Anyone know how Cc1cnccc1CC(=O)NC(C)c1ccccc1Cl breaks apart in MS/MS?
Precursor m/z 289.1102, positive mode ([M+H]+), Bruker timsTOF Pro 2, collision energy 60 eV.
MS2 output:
mz 77.040, intensity 71 / mz 79.055, intensity 10 / mz 80.050, intensity 4 / mz 92.050, intensity 24 / mz 93.058, intensity 29 / mz 102.047, intensity 8 / mz 103.055, intensity 100 / mz 106.066, intensity 43 / mz 107.073, intensity 58 / mz 108.081, intensity 80 / mz 134.061, intensity 14 / mz 139.032, intensity 16
